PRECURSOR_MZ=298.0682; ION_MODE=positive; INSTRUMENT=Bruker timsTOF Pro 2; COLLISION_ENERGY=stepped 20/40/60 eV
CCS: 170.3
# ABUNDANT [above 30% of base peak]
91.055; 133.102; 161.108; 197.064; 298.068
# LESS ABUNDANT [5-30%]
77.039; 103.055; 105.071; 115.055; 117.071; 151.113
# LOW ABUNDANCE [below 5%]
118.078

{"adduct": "[M+H]+", "formula": "C12H15N3O2S2", "smiles": "c1cc(S(=O)(=O)Nc2nncs2)ccc1CC(C)C", "name": "4-(2-methylpropyl)-N-(1,3,4-thiadiazol-2-yl)benzene-1-sulfonamide"}
